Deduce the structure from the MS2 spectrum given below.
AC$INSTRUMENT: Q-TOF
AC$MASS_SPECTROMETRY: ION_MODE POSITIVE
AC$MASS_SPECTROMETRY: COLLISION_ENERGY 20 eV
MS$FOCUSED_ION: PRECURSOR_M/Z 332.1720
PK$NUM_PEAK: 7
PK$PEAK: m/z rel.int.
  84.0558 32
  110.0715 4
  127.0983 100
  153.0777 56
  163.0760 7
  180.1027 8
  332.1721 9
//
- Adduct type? [M+H]+
- Formula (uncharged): C16H21N5O3
- Proposed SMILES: CC(NC(=O)NCCc1ccc2c(c1)OCCO2)c1nncn1C
